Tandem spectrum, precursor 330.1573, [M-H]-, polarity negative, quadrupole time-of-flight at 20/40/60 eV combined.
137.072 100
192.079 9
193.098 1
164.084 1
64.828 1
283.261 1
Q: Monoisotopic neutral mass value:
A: 331.1644
Q: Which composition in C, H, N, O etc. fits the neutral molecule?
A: C16H21N5O3
Q: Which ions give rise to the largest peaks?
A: 192.079 C9H10N3O2-; 137.072 C7H9N2O-
Q: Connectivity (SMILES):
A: o1cc(C)c(NC(=O)N2CCC(Oc3cccnc3N(C)C)C2)n1
